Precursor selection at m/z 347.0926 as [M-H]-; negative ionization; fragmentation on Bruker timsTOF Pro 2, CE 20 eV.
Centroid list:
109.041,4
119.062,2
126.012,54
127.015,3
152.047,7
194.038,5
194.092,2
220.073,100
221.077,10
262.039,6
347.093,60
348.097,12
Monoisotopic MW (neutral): 348.0989. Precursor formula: C16H16ClN4O3-. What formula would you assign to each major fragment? 220.073 C10H10N3O3-, 194.038 C10H9ClNO-, 152.047 C6H6N3O2-, 126.012 C6H5ClN-, 109.041 C5H5N2O-. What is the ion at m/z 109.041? C5H5N2O-. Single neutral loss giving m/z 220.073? C6H6ClN. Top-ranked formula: C16H17ClN4O3. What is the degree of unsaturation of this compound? 10. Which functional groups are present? amide; benzene ring; aryl chloride. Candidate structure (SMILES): Cn1nc(C(=O)NCCCC(=O)Nc2ccc(Cl)cc2)ccc1=O.
